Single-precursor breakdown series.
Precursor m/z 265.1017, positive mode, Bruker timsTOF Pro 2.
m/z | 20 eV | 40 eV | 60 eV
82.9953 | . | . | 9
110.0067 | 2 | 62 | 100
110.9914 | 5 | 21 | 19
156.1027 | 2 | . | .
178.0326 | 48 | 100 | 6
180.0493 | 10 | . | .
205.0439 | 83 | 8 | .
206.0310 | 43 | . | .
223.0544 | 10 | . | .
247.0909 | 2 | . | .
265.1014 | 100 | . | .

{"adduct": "[M+H]+", "fragments": "205.0439 C10H9N2OS+, 180.0493 C9H10NOS+, 178.0326 C9H8NOS+", "formula": "C13H16N2O2S", "smiles": "c1cscc1-c1nc(CC(=O)NC(C)C)c(C)o1"}
